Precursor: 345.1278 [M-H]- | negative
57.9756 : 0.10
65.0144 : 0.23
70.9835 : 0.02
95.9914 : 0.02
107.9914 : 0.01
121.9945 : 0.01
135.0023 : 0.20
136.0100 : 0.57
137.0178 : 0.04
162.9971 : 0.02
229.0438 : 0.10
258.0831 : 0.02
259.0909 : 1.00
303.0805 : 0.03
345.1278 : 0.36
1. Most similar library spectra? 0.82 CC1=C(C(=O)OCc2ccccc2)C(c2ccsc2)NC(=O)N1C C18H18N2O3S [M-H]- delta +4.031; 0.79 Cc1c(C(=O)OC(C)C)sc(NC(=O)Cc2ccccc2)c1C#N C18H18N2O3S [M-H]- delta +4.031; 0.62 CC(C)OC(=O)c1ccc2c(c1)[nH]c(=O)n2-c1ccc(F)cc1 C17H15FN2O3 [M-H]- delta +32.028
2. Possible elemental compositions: C18H22N2O3S (-0.1 ppm), C9H24FN6O3PS (-0.4 ppm), C15H26ClF3OS (+1.7 ppm), C11H28ClN4O2PS (-2.4 ppm); 42 CHNOPSFCl formulas within 5 ppm
3. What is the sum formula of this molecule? C18H22N2O3S
4. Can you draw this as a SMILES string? c1(NC(=O)C2CC3CCC2C3)sc(C(=O)OC(C)C)c(C)c1C#N
5. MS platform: Orbitrap ID-X, MSn scans merged into one pseudo-MS2
6. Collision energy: merged NCE 20/40/60
